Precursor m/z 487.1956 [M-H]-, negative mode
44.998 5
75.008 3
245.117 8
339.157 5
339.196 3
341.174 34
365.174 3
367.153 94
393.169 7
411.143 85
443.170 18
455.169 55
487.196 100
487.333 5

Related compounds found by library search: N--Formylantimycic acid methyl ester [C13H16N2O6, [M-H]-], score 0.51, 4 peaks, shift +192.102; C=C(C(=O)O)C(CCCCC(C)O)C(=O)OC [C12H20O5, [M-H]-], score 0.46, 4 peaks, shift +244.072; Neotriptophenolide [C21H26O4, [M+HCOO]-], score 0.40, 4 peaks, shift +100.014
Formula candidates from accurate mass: C22H31ClF6N2O (-0.1 ppm), C20H41O7PS2 (-0.5 ppm), C26H32O9 (-3.6 ppm), C23H26F6N4O (+3.7 ppm); 138 CHNOPSFCl formulas within 5 ppm
What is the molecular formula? C26H32O9
Can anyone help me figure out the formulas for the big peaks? 455.169 C25H27O8-; 411.143 C23H23O7-; 367.153 C22H23O5-
Which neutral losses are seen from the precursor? CH4O (methanol) to 455.169
Give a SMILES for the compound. O=C1C(O)=C2C(C)(C)C(=O)CC(O)C2(C)C2CC(=C)C3(C)C(=O)OC(C)C(=O)C3(C(=O)OC)C12C
MS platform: Orbitrap ID-X
Collision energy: 20% (normalized)
